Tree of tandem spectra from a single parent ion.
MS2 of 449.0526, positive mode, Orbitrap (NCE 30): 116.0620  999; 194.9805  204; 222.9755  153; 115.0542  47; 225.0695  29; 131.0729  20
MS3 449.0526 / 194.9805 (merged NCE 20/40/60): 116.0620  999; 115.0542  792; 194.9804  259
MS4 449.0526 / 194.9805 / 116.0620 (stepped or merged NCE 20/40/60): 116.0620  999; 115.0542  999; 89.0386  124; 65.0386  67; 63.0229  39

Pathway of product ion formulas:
C20H22BrN2O3S+, minus C11H14N2O3S gives C9H8Br+, minus Br gives C9H8+
adduct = [M+H]+
formula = C20H21BrN2O3S
smiles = CS(=O)(=O)N1CCN(C(=O)C2(c3cccc(Br)c3)CC2)Cc2ccccc21
